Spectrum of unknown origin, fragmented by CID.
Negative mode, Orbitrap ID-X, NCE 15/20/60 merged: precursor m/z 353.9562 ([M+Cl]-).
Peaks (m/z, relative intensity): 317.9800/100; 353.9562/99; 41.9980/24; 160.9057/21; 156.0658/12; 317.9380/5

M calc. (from [M+Cl]-): 353.9562 - 34.9694 = 318.9868 Da
Elemental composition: C11H14BrNO3S, -3.1 ppm, RDBE 5.
Diagnostic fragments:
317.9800 C11H13BrNO3S-, loss of hydrogen chloride (ClH)
160.9057 C4H2BrS-, loss of C7H12ClNO3
156.0658 C7H10NO3-, loss of C4H4BrClS
41.9980 CNO-, loss of C10H14BrClO2S; cyanate
Likely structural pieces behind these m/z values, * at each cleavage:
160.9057 *c1cc(Br)cs1
156.0658 *C(=O)NCC1(O)CCOCC1
In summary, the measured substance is O=C(NCC1(O)CCOCC1)c1cc(Br)cs1, of composition C11H14BrNO3S.
